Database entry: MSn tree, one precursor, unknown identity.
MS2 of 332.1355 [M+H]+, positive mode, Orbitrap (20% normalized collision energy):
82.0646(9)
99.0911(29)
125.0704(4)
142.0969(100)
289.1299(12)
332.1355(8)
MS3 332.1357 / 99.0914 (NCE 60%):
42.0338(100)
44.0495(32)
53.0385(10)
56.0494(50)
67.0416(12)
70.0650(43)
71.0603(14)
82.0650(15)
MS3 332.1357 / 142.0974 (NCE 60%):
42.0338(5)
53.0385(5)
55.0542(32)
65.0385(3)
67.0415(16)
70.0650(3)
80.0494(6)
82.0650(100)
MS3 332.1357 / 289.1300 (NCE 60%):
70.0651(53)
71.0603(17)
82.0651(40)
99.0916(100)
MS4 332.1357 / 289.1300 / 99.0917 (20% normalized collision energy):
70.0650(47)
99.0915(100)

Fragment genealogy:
C15H18N5O4+, minus C10H7N3O4 gives C5H11N2+
C15H18N5O4+, minus C9H6N2O3 gives C6H12N3O+
C15H18N5O4+, minus CHNO gives C14H17N4O3+, minus C9H6N2O3 gives C5H11N2+
What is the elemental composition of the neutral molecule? C15H17N5O4. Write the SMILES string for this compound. NC(=O)NC1CCN(Cc2nc(-c3ccc4c(c3)OCO4)no2)C1.
